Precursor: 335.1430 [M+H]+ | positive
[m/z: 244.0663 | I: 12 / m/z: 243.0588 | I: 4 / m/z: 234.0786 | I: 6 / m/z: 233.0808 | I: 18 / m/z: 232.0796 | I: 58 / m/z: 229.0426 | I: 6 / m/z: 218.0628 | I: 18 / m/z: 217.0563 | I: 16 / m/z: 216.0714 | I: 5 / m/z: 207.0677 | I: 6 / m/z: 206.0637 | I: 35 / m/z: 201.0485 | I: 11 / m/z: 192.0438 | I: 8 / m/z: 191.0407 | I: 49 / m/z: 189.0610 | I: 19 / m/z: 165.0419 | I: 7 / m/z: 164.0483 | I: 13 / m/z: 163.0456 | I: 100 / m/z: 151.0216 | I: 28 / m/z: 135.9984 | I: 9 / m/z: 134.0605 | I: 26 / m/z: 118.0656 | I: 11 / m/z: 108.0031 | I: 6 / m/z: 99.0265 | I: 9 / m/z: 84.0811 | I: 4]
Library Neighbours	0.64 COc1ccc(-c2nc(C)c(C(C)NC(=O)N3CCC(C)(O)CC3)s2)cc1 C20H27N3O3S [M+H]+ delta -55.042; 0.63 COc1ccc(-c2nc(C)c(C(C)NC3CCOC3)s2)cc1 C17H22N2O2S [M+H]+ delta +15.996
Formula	C17H22N2O3S
Groups	amide; alcohol; methoxy; benzene ring; thiazole
Smiles	COc1ccc(-c2nc(C)c(C(C)NC(=O)C(C)(C)O)s2)cc1
Name	2-hydroxy-N-{1-[2-(4-methoxyphenyl)-4-methyl-1,3-thiazol-5-yl]ethyl}-2-methylpropanamide
Instrument	Bruker timsTOF Pro 2
Collision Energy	60 eV
Ccs	184.7
